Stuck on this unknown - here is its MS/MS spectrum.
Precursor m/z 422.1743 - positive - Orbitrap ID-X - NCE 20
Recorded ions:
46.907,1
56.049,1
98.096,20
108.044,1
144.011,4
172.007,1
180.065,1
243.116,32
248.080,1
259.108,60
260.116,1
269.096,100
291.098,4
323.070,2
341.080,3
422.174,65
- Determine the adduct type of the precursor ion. [M+H]+
- What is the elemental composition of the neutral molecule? C20H27N3O5S
- Candidate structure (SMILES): COc1ccc(OC)c(NC(=O)c2cc(S(=O)(=O)N3CCCC(C)C3)cn2C)c1
